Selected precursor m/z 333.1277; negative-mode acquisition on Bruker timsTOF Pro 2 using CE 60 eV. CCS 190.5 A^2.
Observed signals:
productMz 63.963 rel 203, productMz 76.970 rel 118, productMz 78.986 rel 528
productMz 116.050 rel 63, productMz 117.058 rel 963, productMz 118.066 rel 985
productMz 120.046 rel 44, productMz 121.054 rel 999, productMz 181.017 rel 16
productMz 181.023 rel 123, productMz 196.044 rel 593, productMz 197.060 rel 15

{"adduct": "[M-H]-", "formula": "C17H22N2O3S", "smiles": "COc1cc(C)ccc1NC(C)c1ccc(NS(C)(=O)=O)cc1"}
